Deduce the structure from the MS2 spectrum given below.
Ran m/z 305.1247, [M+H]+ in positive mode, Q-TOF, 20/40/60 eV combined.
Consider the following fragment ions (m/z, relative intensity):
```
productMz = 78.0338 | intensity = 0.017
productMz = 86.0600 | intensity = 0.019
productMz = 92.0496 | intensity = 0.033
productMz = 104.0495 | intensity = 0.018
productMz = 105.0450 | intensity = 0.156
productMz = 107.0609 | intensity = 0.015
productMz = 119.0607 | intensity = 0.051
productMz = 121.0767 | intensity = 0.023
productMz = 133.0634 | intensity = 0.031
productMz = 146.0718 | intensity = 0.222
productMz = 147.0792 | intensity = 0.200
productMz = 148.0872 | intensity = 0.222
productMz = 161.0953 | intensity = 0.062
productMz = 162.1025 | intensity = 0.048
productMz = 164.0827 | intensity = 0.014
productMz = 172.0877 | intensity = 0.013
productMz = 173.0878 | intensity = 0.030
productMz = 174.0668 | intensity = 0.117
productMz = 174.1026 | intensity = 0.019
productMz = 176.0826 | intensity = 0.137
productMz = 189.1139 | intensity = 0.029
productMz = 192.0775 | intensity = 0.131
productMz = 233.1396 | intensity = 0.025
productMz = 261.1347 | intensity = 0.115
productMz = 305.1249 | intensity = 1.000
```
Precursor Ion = C14H17N4O4+
Neutral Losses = CO2 (carbon dioxide) to 261.1347
Formula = C14H16N4O4
Rdbe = 9
Groups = carboxylic acid, amide, pyridine, morpholine, pyrazole
Smiles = C1COCC(C(=O)O)N1C(=O)c1cc(C)nc2c1cnn2C
